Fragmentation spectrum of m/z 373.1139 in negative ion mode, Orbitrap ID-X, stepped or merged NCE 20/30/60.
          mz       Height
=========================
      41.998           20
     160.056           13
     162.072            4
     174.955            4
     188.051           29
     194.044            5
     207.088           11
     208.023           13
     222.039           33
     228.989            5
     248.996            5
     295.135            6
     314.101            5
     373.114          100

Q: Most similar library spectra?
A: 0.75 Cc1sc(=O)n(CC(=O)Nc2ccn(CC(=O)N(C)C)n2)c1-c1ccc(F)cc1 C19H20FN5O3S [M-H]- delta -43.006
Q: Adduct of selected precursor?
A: [M-H]-
Q: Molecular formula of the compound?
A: C18H19FN4O2S
Q: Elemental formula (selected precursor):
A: C18H18FN4O2S-
Q: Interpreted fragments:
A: 228.989 C11H2FN2OS-, 208.023 C10H7FNOS-, 194.044 C10H9FNS-, 41.998 CNO-
Q: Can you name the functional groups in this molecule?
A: amide, benzene ring, pyrazole, thiazole, aryl fluoride
Q: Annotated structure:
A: CCc1nn(C)cc1NC(=O)Cn1c(-c2ccc(F)cc2)c(C)sc1=O
